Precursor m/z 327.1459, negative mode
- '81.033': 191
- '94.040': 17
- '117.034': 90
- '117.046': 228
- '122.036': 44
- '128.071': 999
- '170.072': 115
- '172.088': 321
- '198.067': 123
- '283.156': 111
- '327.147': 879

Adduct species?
[M-H]-
Anyone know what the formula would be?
C17H20N4O3
functional_groups:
carboxylic acid; amide; benzene ring; piperidine
Translate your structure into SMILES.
n1(-c2ccccc2)cnnc1CCC(=O)N1CCCC(C(=O)O)C1
Instrument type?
Bruker timsTOF Pro 2
Energy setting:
stepped 20/40/60 eV
CCS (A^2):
187.8
